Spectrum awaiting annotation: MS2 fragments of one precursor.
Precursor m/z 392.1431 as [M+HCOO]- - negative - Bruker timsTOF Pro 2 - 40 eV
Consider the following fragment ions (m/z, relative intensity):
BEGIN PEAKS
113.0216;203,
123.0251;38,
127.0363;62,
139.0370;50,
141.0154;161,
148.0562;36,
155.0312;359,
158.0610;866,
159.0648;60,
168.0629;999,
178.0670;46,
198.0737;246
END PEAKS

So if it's [M+HCOO]-, the molecule itself is 392.1431 - 44.9982 = 347.1449 Da.
Mass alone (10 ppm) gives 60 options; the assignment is C18H19F2N3O2, error +1.0 ppm, RDBE 10.
My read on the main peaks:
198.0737 C10H10F2NO-, loss of C9H10N2O3
168.0629 C9H8F2N-, loss of C10H12N2O4
158.0610 C10H8NO-, loss of C9H12F2N2O3
155.0312 C8H5F2O-, loss of C11H15N3O3
141.0154 C7H3F2O-, loss of C12H17N3O3
127.0363 C7H5F2-, loss of C12H15N3O4
113.0216 C6H3F2-, loss of C13H17N3O4
For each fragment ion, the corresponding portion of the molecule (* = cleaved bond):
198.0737 *N1CCOC(c2ccc(F)c(F)c2)C1
141.0154 *OC(*)c1ccc(F)c(F)c1
127.0363 *C(*)c1ccc(F)c(F)c1
113.0216 *c1ccc(F)c(F)c1
What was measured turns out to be Cc1ccc(CNC(=O)N2CCOC(c3ccc(F)c(F)c3)C2)cn1, i.e. C18H19F2N3O2.
